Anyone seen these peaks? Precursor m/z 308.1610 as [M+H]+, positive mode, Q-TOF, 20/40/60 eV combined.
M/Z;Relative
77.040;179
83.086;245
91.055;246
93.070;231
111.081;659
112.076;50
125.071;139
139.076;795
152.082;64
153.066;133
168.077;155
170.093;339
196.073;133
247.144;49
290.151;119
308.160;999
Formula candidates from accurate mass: C15H21N3O4 (+1.7 ppm), C13H26FN3S2 (-4.9 ppm), C16H22FN3S (+6.1 ppm), C14H24F2NO2P (+8.0 ppm); 21 CHNOPSFCl formulas within 10 ppm
Candidate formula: C15H21N3O4
Q: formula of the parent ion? C15H22N3O4+
Proposed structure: O=C(N1CCC(c2n[nH]c(=O)o2)CC1)C12CCCC1OCC2
